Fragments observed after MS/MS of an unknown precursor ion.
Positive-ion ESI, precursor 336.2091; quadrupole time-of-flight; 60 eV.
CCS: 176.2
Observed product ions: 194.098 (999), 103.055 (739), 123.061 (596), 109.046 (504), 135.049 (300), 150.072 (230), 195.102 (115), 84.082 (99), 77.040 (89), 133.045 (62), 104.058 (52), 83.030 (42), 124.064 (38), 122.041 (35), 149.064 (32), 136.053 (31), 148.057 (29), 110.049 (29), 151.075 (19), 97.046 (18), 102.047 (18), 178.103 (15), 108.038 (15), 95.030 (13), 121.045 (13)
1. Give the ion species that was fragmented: [M+H]+
2. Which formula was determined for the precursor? C18H27FN3O2+
3. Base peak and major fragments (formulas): 194.098 C11H13FNO+; 135.049 C8H6FN+; 109.046 C7H6F+
4. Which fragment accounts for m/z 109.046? C7H6F+
5. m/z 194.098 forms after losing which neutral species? C7H14N2O
6. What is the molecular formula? C18H26FN3O2
7. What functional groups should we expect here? amide, secondary amine, tertiary amine, benzene ring, piperidine, morpholine, aryl fluoride
8. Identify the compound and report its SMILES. C1(NC)CCCN(C(=O)C(c2cccc(F)c2)N2CCOCC2)C1
